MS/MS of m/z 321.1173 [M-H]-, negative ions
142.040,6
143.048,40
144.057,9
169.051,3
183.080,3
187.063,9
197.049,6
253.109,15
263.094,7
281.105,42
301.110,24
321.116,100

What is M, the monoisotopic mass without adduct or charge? 322.1241
Possible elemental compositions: C15H16F2N4O2 (+1.4 ppm), C16H25Cl2FO (-6.4 ppm), C13H15F5N4 (+9.0 ppm); 53 CHNOPSFCl formulas within 10 ppm
Which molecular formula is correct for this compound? C15H16F2N4O2
Write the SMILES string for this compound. O=C(c1cccc(-c2ncn[nH]2)c1)N1CCC(O)(C(F)F)CC1
MS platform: Bruker timsTOF Pro 2
CE: 20/40/60 eV combined
CCS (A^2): 177.1
